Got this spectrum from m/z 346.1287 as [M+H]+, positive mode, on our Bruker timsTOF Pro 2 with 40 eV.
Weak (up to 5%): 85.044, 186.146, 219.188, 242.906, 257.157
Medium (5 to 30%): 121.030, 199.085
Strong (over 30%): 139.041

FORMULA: C18H19NO6
FRAGMENTS: 199.085 C9H13NO4+, 139.041 C7H7O3+
RDBE: 10
GROUPS: carboxylic acid; amide; methoxy; benzene ring; furan
SMILES: COc1ccc2c(c1)OCC(C(=O)NCc1cc(C(=O)O)c(C)o1)C2
